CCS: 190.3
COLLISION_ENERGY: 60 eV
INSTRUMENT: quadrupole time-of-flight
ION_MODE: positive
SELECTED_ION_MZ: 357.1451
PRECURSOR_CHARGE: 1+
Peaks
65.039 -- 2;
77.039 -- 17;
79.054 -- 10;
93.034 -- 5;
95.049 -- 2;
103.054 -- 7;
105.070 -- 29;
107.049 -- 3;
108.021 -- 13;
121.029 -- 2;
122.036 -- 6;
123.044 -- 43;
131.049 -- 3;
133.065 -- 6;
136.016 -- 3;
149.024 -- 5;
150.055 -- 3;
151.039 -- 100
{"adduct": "[M+H]+", "formula": "C19H20N2O5", "fragments": "151.039 C8H7O3+, 123.044 C7H7O2+, 105.070 C8H9+", "diagnostic_ions": "77.039 = phenyl", "smiles": "C1(NC(=O)c2ccc(OCC(N)=O)c(OC)c2)COc2ccccc2C1"}
